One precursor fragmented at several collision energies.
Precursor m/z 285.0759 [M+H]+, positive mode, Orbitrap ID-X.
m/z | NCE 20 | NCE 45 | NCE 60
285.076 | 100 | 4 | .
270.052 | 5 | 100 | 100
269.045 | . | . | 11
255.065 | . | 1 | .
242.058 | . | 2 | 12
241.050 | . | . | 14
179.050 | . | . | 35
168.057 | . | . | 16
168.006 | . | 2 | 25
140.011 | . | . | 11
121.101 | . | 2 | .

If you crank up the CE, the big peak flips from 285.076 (C16H13O5+) to 270.052 (C15H10O5+).
{"fragments": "270.052 C15H10O5+, 269.045 C15H9O5+, 242.058 C14H10O4+, 241.050 C14H9O4+", "formula": "C16H12O5", "class": "Flavonoids / O-methylated flavonoids", "name": "Wogonin", "smiles": "COc1c(O)cc(O)c2c(=O)cc(-c3ccccc3)oc12"}
